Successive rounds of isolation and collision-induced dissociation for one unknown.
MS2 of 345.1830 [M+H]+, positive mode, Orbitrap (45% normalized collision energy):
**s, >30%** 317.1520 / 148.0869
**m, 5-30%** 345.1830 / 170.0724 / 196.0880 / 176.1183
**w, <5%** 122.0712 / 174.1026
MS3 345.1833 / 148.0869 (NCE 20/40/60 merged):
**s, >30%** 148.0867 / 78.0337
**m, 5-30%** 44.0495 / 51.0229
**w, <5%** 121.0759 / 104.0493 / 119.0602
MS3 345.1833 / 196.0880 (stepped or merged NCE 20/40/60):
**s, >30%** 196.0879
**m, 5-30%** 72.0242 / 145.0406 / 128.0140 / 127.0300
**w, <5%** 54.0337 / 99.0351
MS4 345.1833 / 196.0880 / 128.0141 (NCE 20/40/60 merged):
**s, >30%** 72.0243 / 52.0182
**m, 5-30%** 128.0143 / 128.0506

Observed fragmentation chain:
C17H22FN6O+, minus C9H12FN3O gives C8H10N3+
C17H22FN6O+, minus C8H11N3 gives C9H11FN3O+
Q: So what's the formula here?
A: C17H21FN6O
Q: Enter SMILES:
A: Cc1nc(N2CCN(c3cc(C4CCC4)ncn3)CC2)[nH]c(=O)c1F
